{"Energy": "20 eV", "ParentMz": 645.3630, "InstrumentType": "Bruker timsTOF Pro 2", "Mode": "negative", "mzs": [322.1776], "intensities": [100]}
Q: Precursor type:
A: [2M-H]-
Q: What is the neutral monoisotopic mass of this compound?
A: 323.1845
Q: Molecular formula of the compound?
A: C16H25N3O4
